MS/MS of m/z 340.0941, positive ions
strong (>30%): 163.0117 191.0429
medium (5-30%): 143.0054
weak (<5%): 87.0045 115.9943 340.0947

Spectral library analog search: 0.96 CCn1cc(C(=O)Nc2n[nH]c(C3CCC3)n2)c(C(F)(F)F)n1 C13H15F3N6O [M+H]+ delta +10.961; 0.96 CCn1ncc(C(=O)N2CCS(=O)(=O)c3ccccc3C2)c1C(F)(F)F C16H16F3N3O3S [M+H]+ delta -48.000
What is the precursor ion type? [M+H]+
What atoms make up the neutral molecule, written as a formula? C12H16F3N3O3S
Proposed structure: CCn1cc(C(=O)N(C)C2CCS(=O)(=O)C2)c(C(F)(F)F)n1
Compound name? N-(1,1-dioxo-1lambda6-thiolan-3-yl)-1-ethyl-N-methyl-3-(trifluoromethyl)-1H-pyrazole-4-carboxamide
Which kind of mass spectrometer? Bruker timsTOF Pro 2
CE: 20/40/60 eV combined
Collision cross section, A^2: 168.5
